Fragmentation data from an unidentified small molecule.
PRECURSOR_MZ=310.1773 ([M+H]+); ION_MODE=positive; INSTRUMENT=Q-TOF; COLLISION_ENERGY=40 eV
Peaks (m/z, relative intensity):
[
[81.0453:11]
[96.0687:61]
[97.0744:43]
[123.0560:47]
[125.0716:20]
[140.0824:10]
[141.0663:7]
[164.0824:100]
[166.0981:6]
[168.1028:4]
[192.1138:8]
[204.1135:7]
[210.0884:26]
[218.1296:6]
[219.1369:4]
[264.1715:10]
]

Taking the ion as [M+H]+, the neutral mass is 310.1773 - 1.0073 = 309.1700 Da.
Candidates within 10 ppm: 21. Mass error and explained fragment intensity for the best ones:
C15H23N3O4 +3.8 ppm, 88%
C13H20FN7O -4.2 ppm, 76%
C15H24ClN5 -6.5 ppm, 65%
For C15H23N3O4, m/z 168.1028 corresponds to C9H14NO2+; C13H20FN7O offers no such fragment.
Given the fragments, C15H23N3O4 is the most plausible formula (+3.8 ppm; RDBE 6).
Diagnostic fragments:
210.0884 C9H12N3O3+, loss of C6H12O
164.0824 C8H10N3O+, loss of C7H14O3
125.0716 C6H9N2O+, loss of C9H15NO3
123.0560 C6H7N2O+, loss of C9H17NO3
97.0744 C5H9N2+, loss of C10H15NO4
96.0687 C5H8N2+, loss of C10H16NO4
81.0453 C4H5N2+, loss of C11H19NO4
Note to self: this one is Cn1nc(C)cc1C(=O)NC1(C(=O)O)CC(OCC)C1(C)C, C15H23N3O4.
